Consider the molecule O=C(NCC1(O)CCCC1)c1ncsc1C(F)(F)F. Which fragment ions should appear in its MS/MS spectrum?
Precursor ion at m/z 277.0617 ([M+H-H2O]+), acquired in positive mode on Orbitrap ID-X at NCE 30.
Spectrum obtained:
s (>30%):
81.070 [C6H9+], 196.999 [C5H4F3N2OS+], 197.983
m (5-30%):
79.054 [C6H7+], 176.993 [C5H3F2N2OS+]
w (<5%):
208.999 [C6H4F3N2OS+]
